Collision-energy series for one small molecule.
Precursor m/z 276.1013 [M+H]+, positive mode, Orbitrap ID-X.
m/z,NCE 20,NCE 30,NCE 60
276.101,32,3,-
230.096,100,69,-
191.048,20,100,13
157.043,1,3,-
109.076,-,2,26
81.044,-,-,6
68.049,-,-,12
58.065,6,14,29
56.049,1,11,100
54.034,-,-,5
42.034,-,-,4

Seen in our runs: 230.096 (C9H16N3O2S+) tops the low-energy scan, 56.049 (C3H6N+) tops the high-energy scan.
FORMULA	C10H17N3O4S
SMILES	CCn1cc(S(=O)(=O)N(C)C(C)C(=O)O)nc1C
